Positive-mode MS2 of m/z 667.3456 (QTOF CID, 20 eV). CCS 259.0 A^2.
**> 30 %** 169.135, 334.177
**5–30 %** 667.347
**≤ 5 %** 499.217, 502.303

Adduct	[2M+H]+
Neutral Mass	333.1689
Formula	C17H23N3O4
Smiles	Cc1cc(O)cc(=O)n1CC(=O)N1CCC2(CCN(C)C2=O)CC1
